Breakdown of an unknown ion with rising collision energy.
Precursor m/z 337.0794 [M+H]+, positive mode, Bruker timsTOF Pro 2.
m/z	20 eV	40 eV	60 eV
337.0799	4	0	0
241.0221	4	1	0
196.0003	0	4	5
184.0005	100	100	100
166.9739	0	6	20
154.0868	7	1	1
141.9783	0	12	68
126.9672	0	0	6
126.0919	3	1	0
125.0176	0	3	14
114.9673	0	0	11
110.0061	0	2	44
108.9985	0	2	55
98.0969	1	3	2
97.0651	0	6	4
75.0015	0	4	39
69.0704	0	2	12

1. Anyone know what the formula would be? C14H16N4O2S2
2. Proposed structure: O=C(CNC(=O)C1CCCC1)Nc1nnc(-c2ccsc2)s1
